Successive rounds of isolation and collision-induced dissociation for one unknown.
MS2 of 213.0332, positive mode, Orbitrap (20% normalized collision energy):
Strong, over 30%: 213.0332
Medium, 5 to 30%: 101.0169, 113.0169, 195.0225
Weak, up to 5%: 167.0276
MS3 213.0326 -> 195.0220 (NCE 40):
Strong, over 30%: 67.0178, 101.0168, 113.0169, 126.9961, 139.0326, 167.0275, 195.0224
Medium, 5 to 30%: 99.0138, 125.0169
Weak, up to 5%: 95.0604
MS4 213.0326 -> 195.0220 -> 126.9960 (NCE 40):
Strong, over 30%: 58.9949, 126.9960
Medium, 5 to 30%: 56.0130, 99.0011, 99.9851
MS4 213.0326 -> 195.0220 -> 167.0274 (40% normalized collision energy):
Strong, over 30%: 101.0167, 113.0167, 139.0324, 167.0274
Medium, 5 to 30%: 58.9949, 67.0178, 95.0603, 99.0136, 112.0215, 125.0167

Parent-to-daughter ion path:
C8H9N2O3S+ -(H2O)-> C8H7N2O2S+ -(C4H4O)-> C4H3N2OS+
C8H9N2O3S+ -(H2O)-> C8H7N2O2S+ -(CO)-> C7H7N2OS+
Question: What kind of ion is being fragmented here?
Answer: [M+H]+
Question: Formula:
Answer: C8H8N2O3S
Question: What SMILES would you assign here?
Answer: O=C(O)C1CC(=O)N(c2nccs2)C1
Question: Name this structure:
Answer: 5-oxo-1-(1,3-thiazol-2-yl)pyrrolidine-3-carboxylic Acid
